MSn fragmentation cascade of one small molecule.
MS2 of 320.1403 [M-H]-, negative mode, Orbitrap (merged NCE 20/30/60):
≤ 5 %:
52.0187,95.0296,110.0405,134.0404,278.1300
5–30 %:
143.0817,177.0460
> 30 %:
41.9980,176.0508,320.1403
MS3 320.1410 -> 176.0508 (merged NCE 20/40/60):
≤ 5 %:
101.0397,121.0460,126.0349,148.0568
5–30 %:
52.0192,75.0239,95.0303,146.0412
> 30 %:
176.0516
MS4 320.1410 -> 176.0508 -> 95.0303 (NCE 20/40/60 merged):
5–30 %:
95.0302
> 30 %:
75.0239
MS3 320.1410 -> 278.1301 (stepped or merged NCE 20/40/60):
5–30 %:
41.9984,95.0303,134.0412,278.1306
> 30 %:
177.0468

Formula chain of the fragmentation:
C16H19FN3O3- -(C2H2O)-> C14H17FN3O2-
{"formula": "C16H20FN3O3", "smiles": "O=C(NC1CC(=O)N(c2cccc(F)c2)C1)N1CCC(O)CC1"}
